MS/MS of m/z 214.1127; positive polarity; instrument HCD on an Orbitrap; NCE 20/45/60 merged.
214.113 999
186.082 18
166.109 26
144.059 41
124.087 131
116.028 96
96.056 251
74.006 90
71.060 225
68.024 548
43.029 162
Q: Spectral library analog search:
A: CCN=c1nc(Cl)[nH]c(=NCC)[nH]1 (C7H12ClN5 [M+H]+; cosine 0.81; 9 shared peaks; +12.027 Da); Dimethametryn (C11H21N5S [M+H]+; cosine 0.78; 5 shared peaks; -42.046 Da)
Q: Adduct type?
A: [M+H]+
Q: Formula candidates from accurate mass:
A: C5H16FN5OS (-2.5 ppm), C8H15N5S (+2.8 ppm), C7H17ClFN3O (+4.7 ppm)
Q: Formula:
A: C8H15N5S
Q: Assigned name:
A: Simetryn
Q: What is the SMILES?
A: CCNc1nc(NCC)nc(SC)n1
